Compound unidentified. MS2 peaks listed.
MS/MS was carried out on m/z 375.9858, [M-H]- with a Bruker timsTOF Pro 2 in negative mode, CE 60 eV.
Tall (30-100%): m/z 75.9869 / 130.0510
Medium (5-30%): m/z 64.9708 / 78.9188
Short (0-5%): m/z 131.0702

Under [M-H]-, neutral M equals 375.9858 + 1.0073 = 376.9931 Da.
The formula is C13H16BrNO5S (-0.5 ppm, RDBE 6).
MS2 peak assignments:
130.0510 C5H8NO3-, loss of C8H7BrO2S
78.9188 Br-, loss of C13H15NO5S; bromide
75.9869 CH2NOS-, loss of C12H13BrO4
64.9708 HO2S-, loss of C13H14BrNO3
Fragmentation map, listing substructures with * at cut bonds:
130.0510 *N1CCOC(C(=O)O)C1
So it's O=C(O)C1CN(S(=O)(=O)CCc2ccccc2Br)CCO1, which fits C13H16BrNO5S.
Some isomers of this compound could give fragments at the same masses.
